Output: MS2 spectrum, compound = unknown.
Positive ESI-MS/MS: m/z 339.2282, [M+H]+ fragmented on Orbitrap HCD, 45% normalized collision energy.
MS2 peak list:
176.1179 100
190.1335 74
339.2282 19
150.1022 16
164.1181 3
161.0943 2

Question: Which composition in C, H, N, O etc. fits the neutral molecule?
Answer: C19H26N6
Question: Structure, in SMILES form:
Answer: Cc1cc(C)nc(N2CCN(c3nc(C4CC4)nc(C)c3C)CC2)n1
